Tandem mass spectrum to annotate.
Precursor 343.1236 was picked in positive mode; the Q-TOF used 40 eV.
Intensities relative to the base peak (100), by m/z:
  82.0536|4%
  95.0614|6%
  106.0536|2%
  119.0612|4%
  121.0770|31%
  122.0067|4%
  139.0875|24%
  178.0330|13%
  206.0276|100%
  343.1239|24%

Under [M+H]+, neutral M equals 343.1236 - 1.0073 = 342.1163 Da.
Mass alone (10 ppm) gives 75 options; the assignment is C17H18N4O2S, error +3.7 ppm, RDBE 11.
The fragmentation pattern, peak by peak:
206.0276 C10H8NO2S+, loss of C7H11N3
178.0330 C9H8NOS+, loss of C8H11N3O
122.0067 C6H4NS+, loss of C11H15N3O2
121.0770 C7H9N2+, loss of C10H10N2O2S
95.0614 C5H7N2+, loss of C12H12N2O2S
Substructures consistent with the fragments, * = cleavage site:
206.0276 *C(=O)c1ccc2c(c1)NC(=O)C(C)S2
178.0330 *c1ccc2c(c1)NC(=O)C(C)S2
121.0770 *C1CCc2nccn2C1
Verdict: C1Cc2nccn2CC1NC(=O)c1ccc2c(c1)NC(=O)C(C)S2 (formula C17H18N4O2S).
